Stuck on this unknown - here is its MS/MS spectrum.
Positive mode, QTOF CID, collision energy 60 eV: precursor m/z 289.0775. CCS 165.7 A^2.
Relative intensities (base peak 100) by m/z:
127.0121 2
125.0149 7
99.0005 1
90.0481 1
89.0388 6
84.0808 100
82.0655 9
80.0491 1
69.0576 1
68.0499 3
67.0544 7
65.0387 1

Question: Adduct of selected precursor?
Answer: [M+H]+
Question: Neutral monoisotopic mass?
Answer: 288.0699
Question: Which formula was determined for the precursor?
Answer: C12H18ClN2O2S+
Question: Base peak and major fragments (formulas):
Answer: 125.0149 C7H6Cl+, 89.0388 C7H5+, 84.0808 C5H10N+, 82.0655 C5H8N+, 67.0544 C5H7+
Question: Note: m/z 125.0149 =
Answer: C7H6Cl+
Question: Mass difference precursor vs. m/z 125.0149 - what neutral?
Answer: C5H12N2O2S
Question: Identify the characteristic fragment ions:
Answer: 125.0149 = chlorobenzyl, 84.0808 = tetrahydropyridinium (piperidine type)
Question: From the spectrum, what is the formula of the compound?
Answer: C12H17ClN2O2S
Question: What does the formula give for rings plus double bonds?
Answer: 5
Question: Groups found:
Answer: secondary amine, sulfonamide, benzene ring, piperidine, aryl chloride
Question: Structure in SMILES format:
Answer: Cc1cc(Cl)ccc1S(=O)(=O)NC1CCCNC1
